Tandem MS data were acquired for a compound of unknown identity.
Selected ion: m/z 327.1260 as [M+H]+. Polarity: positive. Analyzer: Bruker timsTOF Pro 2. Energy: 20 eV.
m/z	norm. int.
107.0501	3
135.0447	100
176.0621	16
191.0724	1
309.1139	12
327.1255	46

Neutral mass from [M+H]+: 327.1260 - 1.0073 = 326.1187 Da.
The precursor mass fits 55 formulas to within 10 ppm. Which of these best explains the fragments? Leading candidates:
C19H19ClN2O +0.4 ppm, 100%
C18H19N2O2P +0.9 ppm, 100%
C17H15FN4O2 +2.5 ppm, 100%
C20H14N4O +6.0 ppm, 100%
Tie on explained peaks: C17H15FN4O2 vs C20H14N4O. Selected C17H15FN4O2 at +2.5 ppm, RDBE 12.
Peak-by-peak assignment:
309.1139 C17H14FN4O+, loss of water (H2O)
176.0621 C9H7FN3+, loss of C8H9NO2
135.0447 C8H7O2+, loss of C9H9FN4; methylenedioxybenzyl or methoxybenzoyl
Annotation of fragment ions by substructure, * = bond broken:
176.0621 *Cc1nc(-c2ccc(F)cc2)n[nH]1
135.0447 *C(=O)c1cccc(OC)c1
In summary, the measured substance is COc1cccc(C(=O)NCc2nc(-c3ccc(F)cc3)n[nH]2)c1, of composition C17H15FN4O2.
